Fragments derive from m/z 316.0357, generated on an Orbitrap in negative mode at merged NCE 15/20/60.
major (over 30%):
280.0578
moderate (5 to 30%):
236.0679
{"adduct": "[M+Cl]-", "neutral_mass": "281.0664", "precursor_ion": "C14H10ClF3NO2-", "fragments": "280.0578 C14H9F3NO2-", "neutral_losses": "ClH (hydrogen chloride) to 280.0578", "formula": "C14H10F3NO2", "rdbe": "9", "groups": "carboxylic acid, aniline nitrogen, benzene ring, trifluoromethyl", "smiles": "O=C(O)c1ccc(Nc2ccc(C(F)(F)F)cc2)cc1"}
